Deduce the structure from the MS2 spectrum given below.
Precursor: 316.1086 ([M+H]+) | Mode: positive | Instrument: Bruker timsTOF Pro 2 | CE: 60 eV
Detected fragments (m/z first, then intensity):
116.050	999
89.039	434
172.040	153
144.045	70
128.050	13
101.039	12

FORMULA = C19H13N3O2
SMILES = O=C(Nc1cccc2cccnc12)c1cccc2ccc(O)nc12
NAME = 2-hydroxy-N-(quinolin-8-yl)quinoline-8-carboxamide
